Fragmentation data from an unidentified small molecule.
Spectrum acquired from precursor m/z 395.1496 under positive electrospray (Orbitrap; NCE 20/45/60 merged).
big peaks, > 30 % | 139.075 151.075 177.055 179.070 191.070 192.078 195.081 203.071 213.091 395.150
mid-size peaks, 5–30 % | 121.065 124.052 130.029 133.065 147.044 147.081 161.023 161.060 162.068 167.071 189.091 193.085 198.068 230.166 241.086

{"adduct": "[M+H]+", "formula": "C23H22O6", "name": "Deguelin", "smiles": "C1(=O)c2ccc3c(c2OC2COc4cc(OC)c(OC)cc4C12)C=CC(C)(C)O3", "main_family": "Fabaceae"}
